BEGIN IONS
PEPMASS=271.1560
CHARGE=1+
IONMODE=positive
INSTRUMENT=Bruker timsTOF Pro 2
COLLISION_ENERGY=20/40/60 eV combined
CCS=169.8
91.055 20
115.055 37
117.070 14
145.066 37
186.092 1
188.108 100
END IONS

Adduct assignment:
[M+H]+
Give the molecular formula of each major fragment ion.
188.108 C12H14NO+; 145.066 C10H9O+; 115.055 C9H7+
Can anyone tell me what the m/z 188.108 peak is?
C12H14NO+
Lost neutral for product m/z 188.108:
C3H5N3
What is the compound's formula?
C15H18N4O
Equivalents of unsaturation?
9
Identify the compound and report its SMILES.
Cc1nncn1CCNC(=O)c1cccc(C2CC2)c1
